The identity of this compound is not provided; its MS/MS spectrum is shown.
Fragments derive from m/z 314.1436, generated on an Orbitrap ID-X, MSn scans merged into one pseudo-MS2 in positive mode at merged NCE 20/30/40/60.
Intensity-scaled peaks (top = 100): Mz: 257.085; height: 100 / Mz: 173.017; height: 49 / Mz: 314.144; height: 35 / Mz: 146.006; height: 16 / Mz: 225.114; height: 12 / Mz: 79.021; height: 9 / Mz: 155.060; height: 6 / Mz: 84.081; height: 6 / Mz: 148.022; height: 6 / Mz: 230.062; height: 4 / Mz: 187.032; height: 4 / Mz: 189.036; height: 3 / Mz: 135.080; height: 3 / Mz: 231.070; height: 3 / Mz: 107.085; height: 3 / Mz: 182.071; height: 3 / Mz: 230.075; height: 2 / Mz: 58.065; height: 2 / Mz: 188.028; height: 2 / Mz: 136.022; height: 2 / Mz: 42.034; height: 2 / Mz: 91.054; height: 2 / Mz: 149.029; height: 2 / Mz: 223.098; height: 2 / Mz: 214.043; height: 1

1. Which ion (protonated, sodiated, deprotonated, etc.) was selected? [M+H]+
2. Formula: C16H19N5S
3. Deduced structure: Cc1nc(N2CCN(C)CC2)nc2c1Nc1ccccc1S2
